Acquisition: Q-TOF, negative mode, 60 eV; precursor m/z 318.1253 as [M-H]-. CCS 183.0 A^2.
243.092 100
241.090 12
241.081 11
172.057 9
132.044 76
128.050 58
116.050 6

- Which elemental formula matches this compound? C19H17N3O2
- Main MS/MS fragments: 243.092 C17H11N2-; 132.044 C8H6NO-; 128.050 C9H6N-; 116.050 C8H6N-
- What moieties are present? amide; benzene ring; pyridine
- Translate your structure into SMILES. CNC(=O)c1cccc(NC(=O)c2ccc3ncccc3c2)c1C
- Give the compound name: N-[2-methyl-3-(methylcarbamoyl)phenyl]quinoline-6-carboxamide
